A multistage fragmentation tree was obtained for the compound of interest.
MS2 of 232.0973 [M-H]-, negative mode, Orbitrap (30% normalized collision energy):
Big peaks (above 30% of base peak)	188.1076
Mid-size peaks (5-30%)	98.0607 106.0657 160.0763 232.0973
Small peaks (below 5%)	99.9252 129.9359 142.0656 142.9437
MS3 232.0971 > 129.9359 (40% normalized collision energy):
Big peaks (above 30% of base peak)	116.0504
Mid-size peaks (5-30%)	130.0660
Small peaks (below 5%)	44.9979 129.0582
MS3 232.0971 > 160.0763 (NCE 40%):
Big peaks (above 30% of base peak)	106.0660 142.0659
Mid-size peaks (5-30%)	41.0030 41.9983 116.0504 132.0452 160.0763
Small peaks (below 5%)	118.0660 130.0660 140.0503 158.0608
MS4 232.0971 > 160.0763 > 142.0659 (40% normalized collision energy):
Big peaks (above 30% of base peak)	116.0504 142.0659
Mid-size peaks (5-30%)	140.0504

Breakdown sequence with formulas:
C13H14NO3- -(C3H4O2)-> C10H10NO- -(H2O)-> C10H8N-
1. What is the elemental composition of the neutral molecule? C13H15NO3
2. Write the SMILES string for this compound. Cc1ccc(C(=O)O)cc1NC(=O)C1CCC1
